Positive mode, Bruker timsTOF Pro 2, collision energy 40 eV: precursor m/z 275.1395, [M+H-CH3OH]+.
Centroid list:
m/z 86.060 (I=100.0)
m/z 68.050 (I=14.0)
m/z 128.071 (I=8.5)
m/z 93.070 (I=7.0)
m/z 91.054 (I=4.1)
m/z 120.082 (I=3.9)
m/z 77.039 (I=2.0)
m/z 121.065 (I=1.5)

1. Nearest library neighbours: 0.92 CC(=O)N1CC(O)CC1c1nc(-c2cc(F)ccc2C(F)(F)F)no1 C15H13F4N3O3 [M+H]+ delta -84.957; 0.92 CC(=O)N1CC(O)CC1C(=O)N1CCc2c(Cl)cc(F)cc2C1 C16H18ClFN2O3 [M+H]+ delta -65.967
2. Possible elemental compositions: C9H22N8O2S (-0.7 ppm), C16H22N2O4 (+1.6 ppm), C9H19F5N6 (-2.3 ppm), C14H24F2N2OS (+2.3 ppm), C16H25ClF2O (+7.3 ppm); 24 CHNOPSFCl formulas within 10 ppm
3. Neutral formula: C16H22N2O4
4. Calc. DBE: 7
5. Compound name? (2R,4R)-1-acetyl-4-hydroxy-N-{[2-(methoxymethyl)phenyl]methyl}pyrrolidine-2-carboxamide
6. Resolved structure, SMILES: COCc1ccccc1CNC(=O)C1CC(O)CN1C(C)=O
